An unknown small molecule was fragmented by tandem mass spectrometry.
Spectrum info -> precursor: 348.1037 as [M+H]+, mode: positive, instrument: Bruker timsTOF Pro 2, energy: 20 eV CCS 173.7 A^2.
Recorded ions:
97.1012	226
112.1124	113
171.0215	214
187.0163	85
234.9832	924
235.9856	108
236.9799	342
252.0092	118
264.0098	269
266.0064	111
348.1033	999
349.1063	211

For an [M+H]+ ion, the uncharged species has mass 348.1037 - 1.0073 = 347.0964 Da.
Candidate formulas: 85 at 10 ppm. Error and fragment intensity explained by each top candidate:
C15H22ClNO4S +1.8 ppm, 72%
C13H21N3O4S2 -2.7 ppm, 72%
C21H17NO2S -4.5 ppm, 72%
Same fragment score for C15H22ClNO4S and C13H21N3O4S2; reported formula C15H22ClNO4S (error +1.8 ppm, RDBE 5).
Fragments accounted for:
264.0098 C9H11ClNO4S+, loss of C6H12
252.0092 C8H11ClNO4S+, loss of C7H12
234.9832 C8H8ClO4S+, loss of C7H15N
171.0215 C8H8ClO2+, loss of C7H15NO2S
112.1124 C7H14N+, loss of C8H9ClO4S
97.1012 C7H13+, loss of C8H10ClNO4S
Confirmed: CCC1CCCCN1S(=O)(=O)c1cc(OC)c(Cl)cc1OC (C15H22ClNO4S).
